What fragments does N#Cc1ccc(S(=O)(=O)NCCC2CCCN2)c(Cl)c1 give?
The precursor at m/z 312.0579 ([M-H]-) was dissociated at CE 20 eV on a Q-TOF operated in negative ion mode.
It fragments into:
151.0066 [5%] 185.1084 [10%] 212.1196 [3%] 248.0958 [100%] 276.0809 [26%][C13H14N3O2S-] 312.0575 [75%][C13H15ClN3O2S-]
